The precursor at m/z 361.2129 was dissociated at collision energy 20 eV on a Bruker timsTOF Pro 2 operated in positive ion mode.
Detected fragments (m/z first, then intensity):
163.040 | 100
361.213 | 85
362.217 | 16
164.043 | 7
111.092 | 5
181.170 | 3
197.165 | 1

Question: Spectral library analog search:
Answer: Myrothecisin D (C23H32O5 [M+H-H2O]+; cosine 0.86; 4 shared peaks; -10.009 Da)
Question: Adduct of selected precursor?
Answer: [M+H]+
Question: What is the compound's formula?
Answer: C20H28N2O4
Question: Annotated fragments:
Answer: 163.040 C9H7O3+; 111.092 C6H11N2+
Question: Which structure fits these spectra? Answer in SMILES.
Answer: CC(C)C(C)NC(=O)C1CCN(C(=O)c2ccc3c(c2)OCCO3)CC1
